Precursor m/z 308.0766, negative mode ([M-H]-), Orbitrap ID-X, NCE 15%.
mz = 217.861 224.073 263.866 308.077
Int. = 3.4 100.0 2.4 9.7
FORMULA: C15H16FNO3S
PRECURSOR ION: C15H15FNO3S-
FRAGMENTS: 224.073 C11H11FNO3-
GROUPS: amide; alcohol; methoxy; benzene ring; thiophene; aryl fluoride
SMILES: COc1ccc(C(=O)NCC(C)(O)c2cccs2)cc1F
